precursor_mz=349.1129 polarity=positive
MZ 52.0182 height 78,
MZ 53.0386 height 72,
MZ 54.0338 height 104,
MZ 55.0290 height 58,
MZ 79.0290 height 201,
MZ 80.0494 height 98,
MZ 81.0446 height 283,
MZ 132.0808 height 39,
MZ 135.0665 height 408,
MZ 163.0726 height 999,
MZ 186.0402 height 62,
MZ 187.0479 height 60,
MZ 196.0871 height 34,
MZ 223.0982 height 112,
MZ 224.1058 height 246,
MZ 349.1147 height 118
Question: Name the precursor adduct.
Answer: [M+H]+
Question: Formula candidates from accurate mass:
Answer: C10H25ClN4O3S2 (-0.1 ppm), C12H22F2O7S (+0.6 ppm), C14H11F3N8 (-0.7 ppm), C20H22Cl2O (+2.5 ppm), C18H18ClFN2O2 (+4.4 ppm); 48 CHNOPSFCl formulas within 5 ppm
Question: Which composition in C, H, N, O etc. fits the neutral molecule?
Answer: C14H11F3N8
Question: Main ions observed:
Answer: 187.0479 C8H6F3N2+, 186.0402 C8H5F3N2+, 163.0726 C6H7N6+
Question: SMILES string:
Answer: FC(F)(F)c1nc2ccccc2n1CCNc1ccc2nnnn2n1
Question: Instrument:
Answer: Orbitrap ID-X
Question: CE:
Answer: merged NCE 15/20/60
